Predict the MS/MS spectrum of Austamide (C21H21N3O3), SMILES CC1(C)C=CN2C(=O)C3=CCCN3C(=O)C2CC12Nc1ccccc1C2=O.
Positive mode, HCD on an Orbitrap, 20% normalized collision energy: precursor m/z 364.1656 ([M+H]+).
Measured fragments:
m/z 364.1661 intensidad 100
m/z 308.1038 intensidad 11
m/z 252.1023 intensidad 8
m/z 213.1152 intensidad 3
